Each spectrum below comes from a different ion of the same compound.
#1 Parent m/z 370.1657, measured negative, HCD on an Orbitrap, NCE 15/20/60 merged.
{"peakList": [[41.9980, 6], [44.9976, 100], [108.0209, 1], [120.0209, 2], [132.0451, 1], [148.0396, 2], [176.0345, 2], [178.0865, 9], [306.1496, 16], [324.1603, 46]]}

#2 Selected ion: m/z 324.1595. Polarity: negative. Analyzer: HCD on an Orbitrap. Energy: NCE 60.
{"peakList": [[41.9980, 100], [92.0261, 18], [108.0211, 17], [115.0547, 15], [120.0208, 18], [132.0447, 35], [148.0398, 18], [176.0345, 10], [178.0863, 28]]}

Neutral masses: 325.1675 from 370.1657 as [M+HCOO]-, 325.1668 from 324.1595 as [M-H]-.
What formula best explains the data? C20H23NO3
Major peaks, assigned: from the [M+HCOO]- precursor, 324.1603 C20H22NO3-; 306.1496 C20H20NO2-; 178.0865 C10H12NO2-; 41.9980 CNO-
Predicted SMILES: CC(C)Oc1ccc(C(=O)NCC2(O)Cc3ccccc3C2)cc1
